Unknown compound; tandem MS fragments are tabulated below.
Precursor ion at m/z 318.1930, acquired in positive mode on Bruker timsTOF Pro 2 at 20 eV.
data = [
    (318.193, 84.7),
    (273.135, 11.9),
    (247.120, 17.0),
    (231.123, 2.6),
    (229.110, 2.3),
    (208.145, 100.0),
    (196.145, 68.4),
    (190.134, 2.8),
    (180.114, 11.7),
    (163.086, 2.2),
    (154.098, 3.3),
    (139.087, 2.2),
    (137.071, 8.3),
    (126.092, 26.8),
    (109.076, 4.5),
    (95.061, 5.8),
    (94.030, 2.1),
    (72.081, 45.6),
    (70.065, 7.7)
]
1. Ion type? [M+H]+
2. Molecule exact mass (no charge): 317.1852
3. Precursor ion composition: C16H24N5O2+
4. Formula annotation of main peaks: 208.145 C11H18N3O+; 196.145 C10H18N3O+; 72.081 C4H10N+
5. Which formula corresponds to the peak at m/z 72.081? C4H10N+
6. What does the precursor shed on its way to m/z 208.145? C5H6N2O
7. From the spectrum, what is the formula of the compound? C16H23N5O2
8. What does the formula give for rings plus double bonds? 8
9. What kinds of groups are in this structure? amide, tertiary amine, morpholine, pyrazole
10. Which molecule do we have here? N-{[(2S,3S)-4-ethyl-3-(1-methyl-1H-pyrazol-4-yl)morpholin-2-yl]methyl}-1H-pyrrole-2-carboxamide
11. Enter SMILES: CCN1CCOC(CNC(=O)c2ccc[nH]2)C1c1cnn(C)c1
